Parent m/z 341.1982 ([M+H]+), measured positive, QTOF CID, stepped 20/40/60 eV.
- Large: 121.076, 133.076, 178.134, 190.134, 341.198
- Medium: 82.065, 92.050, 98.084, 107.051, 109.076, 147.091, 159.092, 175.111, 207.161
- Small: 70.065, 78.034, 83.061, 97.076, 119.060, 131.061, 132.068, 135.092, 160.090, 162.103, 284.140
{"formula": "C19H24N4O2", "groups": "amide, phenol, tertiary amine, aniline nitrogen, benzene ring, pyridine, piperazine", "name": "2-(2-hydroxyphenyl)-N-{[2-(4-methylpiperazin-1-yl)pyridin-3-yl]methyl}acetamide", "smiles": "CN1CCN(c2ncccc2CNC(=O)Cc2ccccc2O)CC1"}
